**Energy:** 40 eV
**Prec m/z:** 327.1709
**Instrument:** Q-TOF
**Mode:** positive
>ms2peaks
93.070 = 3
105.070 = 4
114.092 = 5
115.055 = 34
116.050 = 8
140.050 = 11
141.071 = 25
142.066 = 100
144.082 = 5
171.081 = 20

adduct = [M+H]+
formula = C19H22N2O3
smiles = C1(O)CC(NC(=O)C2(c3cccc(C#N)c3)CC2)C12CCOCC2
